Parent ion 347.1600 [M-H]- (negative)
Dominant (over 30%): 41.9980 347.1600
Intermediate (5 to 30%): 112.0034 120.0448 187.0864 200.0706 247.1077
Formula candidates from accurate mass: C17H27F2O3P (+2.0 ppm), C18H24N2O5 (-3.6 ppm), C13H28Cl2F2N4 (+3.9 ppm), C12H22F2N8S (+4.8 ppm), C18H30ClFOS (-4.9 ppm); 30 CHNOPSFCl formulas within 5 ppm. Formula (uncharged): C18H24N2O5. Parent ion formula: C18H23N2O5-. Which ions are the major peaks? 247.1077 C13H15N2O3-; 200.0706 C12H10NO2-; 187.0864 C11H11N2O-; 120.0448 C7H6NO-; 112.0034 C4H2NO3-; 41.9980 CNO-. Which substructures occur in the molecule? ester, amide, methoxy, carbamate, benzene ring, pyrrolidine. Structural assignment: COC(=O)C1CC(NC(=O)c2ccccc2)CN1C(=O)OC(C)(C)C. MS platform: Orbitrap ID-X. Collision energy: merged NCE 20/45/60.
